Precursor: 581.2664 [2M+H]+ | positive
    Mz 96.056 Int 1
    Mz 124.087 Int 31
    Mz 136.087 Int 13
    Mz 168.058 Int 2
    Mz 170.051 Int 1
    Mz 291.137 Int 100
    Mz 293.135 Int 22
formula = C15H19ClN4
precursor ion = C30H39Cl2N8+
smiles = CCc1ccc(NCc2nnc3n2CCCC3)cc1Cl
instrument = Bruker timsTOF Pro 2
collision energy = stepped 20/40/60 eV
ccs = 233.6
